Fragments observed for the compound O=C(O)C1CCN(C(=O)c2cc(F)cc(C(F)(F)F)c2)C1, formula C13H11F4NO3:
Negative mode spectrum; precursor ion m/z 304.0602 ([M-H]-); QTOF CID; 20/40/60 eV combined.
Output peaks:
strong (>30%): 143.012 [C7H2F3-] 163.018 [C7H3F4-] 260.071 [C12H10F4NO-] 304.060 [C13H10F4NO3-]
medium (5-30%): 92.996
weak (<5%): 116.996 123.005 [C7HF2-] 206.023 [C8H4F4NO-]
